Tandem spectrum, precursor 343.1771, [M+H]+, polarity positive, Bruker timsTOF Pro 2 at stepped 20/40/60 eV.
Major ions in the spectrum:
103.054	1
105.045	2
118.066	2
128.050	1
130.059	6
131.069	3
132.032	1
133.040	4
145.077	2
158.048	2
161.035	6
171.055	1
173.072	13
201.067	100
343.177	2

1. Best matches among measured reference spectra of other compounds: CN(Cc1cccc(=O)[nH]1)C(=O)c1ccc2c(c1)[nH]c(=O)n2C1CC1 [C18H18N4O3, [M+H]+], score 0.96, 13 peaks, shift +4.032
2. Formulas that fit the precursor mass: C10H24ClFN8O2 (+1.0 ppm), C18H22N4O3 (+1.8 ppm), C15H26ClF3N2O (+3.6 ppm), C15H28F2O4S (+6.4 ppm), C16H21F3N4O (+9.0 ppm); 48 CHNOPSFCl formulas within 10 ppm
3. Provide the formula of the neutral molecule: C18H22N4O3
4. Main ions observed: 201.067 C11H9N2O2+; 173.072 C10H9N2O+; 161.035 C8H5N2O2+; 133.040 C7H5N2O+
5. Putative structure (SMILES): CCN1CCCN(C(=O)c2ccc3c(c2)[nH]c(=O)n3C2CC2)CC1=O
